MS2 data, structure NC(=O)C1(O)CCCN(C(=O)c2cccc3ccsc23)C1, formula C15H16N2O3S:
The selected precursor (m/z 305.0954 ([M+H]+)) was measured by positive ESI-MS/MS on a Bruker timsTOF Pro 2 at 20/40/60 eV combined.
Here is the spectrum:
+++ (> 30 %) | 133.011 161.006
++ (5–30 %) | 89.039 127.087 260.074 305.096
